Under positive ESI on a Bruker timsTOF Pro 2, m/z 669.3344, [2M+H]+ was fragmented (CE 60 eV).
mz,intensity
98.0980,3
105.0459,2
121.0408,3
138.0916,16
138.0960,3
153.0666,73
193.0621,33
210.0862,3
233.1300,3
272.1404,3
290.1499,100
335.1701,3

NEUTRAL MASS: 334.1641
FORMULA: C16H22N4O4
GROUPS: ester, amide, methoxy, secondary amine, pyridine
SMILES: COC(=O)c1cccc(NC(=O)CNC2(C(N)=O)CCCCC2)n1
NAME: methyl 6-{2-[(1-carbamoylcyclohexyl)amino]acetamido}pyridine-2-carboxylate
